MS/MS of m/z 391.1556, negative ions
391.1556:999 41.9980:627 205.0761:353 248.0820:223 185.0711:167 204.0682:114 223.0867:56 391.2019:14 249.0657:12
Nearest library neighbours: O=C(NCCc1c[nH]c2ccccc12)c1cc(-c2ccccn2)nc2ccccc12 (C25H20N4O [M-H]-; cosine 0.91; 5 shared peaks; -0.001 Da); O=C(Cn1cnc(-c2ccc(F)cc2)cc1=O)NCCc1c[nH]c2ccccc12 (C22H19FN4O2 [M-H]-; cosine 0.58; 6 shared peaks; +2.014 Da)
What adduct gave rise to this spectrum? [M-H]-
Possible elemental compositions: C25H20N4O (-2.1 ppm), C10H30ClN8O2PS (-2.5 ppm), C19H25ClN4O3 (+3.5 ppm); 59 CHNOPSFCl formulas within 5 ppm
Suggest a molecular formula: C25H20N4O
Exercise: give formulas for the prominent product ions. 248.0820 C15H10N3O-, 205.0761 C14H9N2-, 41.9980 CNO-
Assign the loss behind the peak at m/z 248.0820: C10H9N
Do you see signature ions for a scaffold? 41.9980 = cyanate
Can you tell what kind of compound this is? Quinolines and derivatives / Quinoline carboxamides
Which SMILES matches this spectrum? O=C(NCCc1c[nH]c2ccccc12)c1cc(-c2cccnc2)nc2ccccc12
MS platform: Orbitrap ID-X
CE: stepped or merged NCE 20/30/45/60
